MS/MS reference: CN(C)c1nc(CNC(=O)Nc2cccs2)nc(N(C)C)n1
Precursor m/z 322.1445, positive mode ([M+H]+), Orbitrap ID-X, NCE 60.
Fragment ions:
57.045 32 = C2H5N2+ | 71.060 563 | 110.071 999 | 126.001 30 = C5H4NOS+ | 153.077 37 | 168.124 445 = C7H14N5+ | 197.151 674 = C8H17N6+ | 223.130 828 = C9H15N6O+
